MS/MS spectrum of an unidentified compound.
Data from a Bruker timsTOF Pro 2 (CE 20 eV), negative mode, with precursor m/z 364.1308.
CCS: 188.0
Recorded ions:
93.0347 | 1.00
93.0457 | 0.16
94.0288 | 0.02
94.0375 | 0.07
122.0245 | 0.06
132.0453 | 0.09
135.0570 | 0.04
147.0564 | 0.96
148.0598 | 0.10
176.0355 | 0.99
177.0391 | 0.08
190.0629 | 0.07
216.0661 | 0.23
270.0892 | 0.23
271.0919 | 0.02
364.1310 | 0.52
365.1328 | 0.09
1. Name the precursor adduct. [M-H]-
2. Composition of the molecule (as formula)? C20H19N3O4
3. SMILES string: O=C(CCNC(=O)c1occc1COc1ccccc1)Nc1ccccn1
